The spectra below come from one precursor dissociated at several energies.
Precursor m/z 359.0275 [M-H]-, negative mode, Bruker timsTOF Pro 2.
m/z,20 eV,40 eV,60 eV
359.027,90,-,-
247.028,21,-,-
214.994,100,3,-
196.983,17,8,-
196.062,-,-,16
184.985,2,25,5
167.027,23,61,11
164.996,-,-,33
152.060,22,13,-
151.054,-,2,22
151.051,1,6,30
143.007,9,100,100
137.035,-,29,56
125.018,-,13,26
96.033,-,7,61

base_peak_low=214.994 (C9H8ClO2S-); base_peak_high=143.007 (C7H5ClF-)
Question: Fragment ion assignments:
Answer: 214.994 C9H8ClO2S-; 151.051 C7H7N2O2-; 143.007 C7H5ClF-; 137.035 C6H5N2O2-; 96.033 C4H4N2O-
Question: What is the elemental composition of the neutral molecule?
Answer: C14H14ClFN2O4S
Question: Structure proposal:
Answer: Cc1cc(NC(=O)C(C)S(=O)(=O)Cc2c(F)cccc2Cl)on1
